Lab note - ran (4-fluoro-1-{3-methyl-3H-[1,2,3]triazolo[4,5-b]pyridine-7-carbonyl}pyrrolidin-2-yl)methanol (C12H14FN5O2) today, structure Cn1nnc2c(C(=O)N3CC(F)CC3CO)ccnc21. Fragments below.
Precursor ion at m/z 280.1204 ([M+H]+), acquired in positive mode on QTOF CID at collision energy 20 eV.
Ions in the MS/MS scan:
Intense (>30%): 102.0720 [C5H9FN+],262.1105 [C12H13FN5O+]. Moderate (5-30%): 161.0459 [C7H5N4O+],179.0574,280.1197 [C12H15FN5O2+]. Faint (<5%): 82.0655 [C5H8N+],242.1076.
CCS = 156.8
